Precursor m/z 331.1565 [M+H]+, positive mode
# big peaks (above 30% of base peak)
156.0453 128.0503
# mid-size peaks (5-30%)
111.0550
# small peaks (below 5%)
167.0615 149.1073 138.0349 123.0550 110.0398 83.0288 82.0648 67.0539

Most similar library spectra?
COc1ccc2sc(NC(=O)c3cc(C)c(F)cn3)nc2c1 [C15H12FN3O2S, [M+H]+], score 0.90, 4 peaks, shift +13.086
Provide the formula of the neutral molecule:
C17H19FN4O2
Which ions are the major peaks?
111.0550 C5H7N2O+, 110.0398 C6H5FN+
From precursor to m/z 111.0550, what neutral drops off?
C12H13FN2O
Annotation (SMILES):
Cc1ccc(OCC2CCN(C(=O)c3cc(C)c(F)cn3)C2)nn1
Instrument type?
Orbitrap ID-X
CE:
60% (normalized)
